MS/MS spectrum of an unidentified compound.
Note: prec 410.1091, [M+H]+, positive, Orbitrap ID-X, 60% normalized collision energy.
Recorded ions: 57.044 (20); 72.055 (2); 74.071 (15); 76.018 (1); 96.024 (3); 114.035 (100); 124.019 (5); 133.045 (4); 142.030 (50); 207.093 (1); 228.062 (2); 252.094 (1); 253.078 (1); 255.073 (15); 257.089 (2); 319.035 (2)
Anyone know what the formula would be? C17H17F2N5O3S. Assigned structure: O=S1(=O)CC(C)(c2cc(NC(=O)c3ccc(F)cn3)ccc2F)N=C(N)N1C. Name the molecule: Verubecestat.
